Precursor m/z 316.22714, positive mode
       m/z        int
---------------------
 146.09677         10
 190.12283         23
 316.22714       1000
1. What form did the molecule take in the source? [M+H]+
2. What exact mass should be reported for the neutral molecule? 315.2198
3. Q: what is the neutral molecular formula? C20H29NO2
4. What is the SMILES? C(OCC(O)CN1CCc2ccccc2C1)C1CC2CCC1C2
5. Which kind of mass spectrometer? Orbitrap ID-X
6. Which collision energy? NCE 20%
